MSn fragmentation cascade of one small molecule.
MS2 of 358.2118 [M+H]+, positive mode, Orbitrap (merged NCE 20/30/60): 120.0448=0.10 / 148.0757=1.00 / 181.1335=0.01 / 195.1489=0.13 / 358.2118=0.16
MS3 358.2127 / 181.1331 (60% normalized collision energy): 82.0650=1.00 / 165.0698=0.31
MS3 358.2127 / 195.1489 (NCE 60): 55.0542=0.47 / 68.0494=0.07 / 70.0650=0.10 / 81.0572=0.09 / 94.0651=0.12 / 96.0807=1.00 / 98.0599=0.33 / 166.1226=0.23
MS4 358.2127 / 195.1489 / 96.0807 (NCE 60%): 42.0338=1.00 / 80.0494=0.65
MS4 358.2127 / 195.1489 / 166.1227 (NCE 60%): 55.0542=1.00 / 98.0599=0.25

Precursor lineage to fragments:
C20H28N3O3+, minus C10H11NO2 gives C10H17N2O+
C20H28N3O3+, minus C9H9NO2 gives C11H19N2O+, minus C5H9NO gives C6H10N+
C20H28N3O3+, minus C9H9NO2 gives C11H19N2O+, minus CH3N gives C10H16NO+
{"formula": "C20H27N3O3", "smiles": "O=C(CN1CCOc2ccccc21)N1CCC(C(=O)N2CCCC2)CC1"}
